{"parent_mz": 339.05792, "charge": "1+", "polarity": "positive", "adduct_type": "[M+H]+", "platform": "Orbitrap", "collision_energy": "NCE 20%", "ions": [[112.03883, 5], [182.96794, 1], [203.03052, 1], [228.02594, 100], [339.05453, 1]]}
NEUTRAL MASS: 338.0507
FORMULA: C13H14N4O3S2
PRECURSOR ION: C13H15N4O3S2+
FRAGMENTS: 228.02594 C8H10N3OS2+, 112.03883 C5H6NO2+
SMILES: Cc1nc(NC(=S)NC(=O)c2ccco2)sc1C(=O)N(C)C
